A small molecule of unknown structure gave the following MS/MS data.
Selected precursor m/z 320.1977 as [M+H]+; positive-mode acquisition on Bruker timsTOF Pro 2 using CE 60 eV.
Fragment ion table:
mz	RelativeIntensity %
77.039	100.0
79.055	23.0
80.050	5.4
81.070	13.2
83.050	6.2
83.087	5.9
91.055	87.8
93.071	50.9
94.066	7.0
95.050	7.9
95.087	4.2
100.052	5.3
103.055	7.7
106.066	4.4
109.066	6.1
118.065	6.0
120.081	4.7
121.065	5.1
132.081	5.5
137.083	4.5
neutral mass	319.1896
formula	C17H25N3O3
name	N-cyclohexyl-2-(5-{6-oxaspiro[2.5]octan-1-yl}-1,2,4-oxadiazol-3-yl)acetamide
smiles	C1CCCCC1NC(=O)Cc1noc(C2CC23CCOCC3)n1
